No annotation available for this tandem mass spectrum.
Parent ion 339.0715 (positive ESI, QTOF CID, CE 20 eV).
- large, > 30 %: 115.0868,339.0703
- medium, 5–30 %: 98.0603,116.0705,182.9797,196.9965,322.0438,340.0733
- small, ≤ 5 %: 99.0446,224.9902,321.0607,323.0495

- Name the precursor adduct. [M+H]+
- What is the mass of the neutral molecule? 338.0630
- Write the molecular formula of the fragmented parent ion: C15H20BrN2O2+
- Peak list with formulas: 322.0438 C15H17BrNO2+; 196.9965 C9H10Br+; 182.9797 C8H8Br+; 115.0868 C5H11N2O+; 98.0603 C5H8NO+
- Formula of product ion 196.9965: C9H10Br+
- Observed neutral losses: H3N (ammonia) to 322.0438
- What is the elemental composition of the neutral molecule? C15H19BrN2O2
- Degrees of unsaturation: 7
- Functional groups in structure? amide, lactam, benzene ring, aryl bromide
- Propose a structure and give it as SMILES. Cc1cc(CCC(=O)NC2CCC(=O)NC2)ccc1Br
- Identify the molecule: 3-(4-bromo-3-methylphenyl)-N-(6-oxopiperidin-3-yl)propanamide
